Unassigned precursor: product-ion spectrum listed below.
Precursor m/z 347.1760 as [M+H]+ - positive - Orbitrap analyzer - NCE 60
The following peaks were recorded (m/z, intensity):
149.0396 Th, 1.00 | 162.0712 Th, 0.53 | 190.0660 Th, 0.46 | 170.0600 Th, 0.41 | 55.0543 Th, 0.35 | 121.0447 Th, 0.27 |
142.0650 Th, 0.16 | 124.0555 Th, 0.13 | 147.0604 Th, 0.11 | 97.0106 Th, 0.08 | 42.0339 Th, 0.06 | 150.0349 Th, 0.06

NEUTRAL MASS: 346.1693
PRECURSOR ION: C19H24FN2O3+
FRAGMENTS: 190.0660 C11H9FNO+; 170.0600 C11H8NO+; 162.0712 C10H9FN+; 142.0650 C10H8N+; 55.0543 C4H7+
FORMULA: C19H23FN2O3
RDBE: 9
GROUPS: ester; urea; benzene ring; aryl fluoride
SMILES: CC1=C(C(=O)OCC2CCCCC2)C(c2ccccc2F)NC(=O)N1
